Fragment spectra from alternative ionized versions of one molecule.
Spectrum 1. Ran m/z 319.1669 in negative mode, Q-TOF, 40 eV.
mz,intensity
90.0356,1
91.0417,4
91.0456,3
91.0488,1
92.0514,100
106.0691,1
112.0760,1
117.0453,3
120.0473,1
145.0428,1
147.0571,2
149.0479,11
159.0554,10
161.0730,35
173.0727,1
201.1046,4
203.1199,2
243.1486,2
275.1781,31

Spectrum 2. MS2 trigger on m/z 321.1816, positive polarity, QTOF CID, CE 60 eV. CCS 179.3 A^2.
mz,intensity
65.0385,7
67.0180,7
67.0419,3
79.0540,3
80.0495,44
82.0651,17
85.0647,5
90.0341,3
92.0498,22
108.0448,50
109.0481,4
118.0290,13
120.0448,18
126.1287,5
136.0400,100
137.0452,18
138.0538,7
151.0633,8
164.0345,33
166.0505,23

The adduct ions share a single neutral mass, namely 320.1742 from 319.1669 as [M-H]-; 320.1743 from 321.1816 as [M+H]+.
So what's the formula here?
C17H24N2O4
Which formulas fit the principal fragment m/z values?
from the [M-H]- precursor, 275.1781 C16H23N2O2-, 161.0730 C9H9N2O-, 159.0554 C9H7N2O-, 149.0479 C8H7NO2-, 92.0514 C6H6N-
Proposed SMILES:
CCCC1(COC)CCCN1C(=O)c1cc(C(=O)O)cnc1C
What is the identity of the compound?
5-[2-(methoxymethyl)-2-propylpyrrolidine-1-carbonyl]-6-methylpyridine-3-carboxylic acid
